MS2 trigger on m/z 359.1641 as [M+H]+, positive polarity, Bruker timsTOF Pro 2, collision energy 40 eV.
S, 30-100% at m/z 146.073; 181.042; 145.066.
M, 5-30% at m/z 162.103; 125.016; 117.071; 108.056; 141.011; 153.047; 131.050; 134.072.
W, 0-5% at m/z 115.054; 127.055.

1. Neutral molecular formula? C19H23ClN4O
2. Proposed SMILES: Clc1cccc2c1OCCCC2NC1CCN(c2ncccn2)CC1
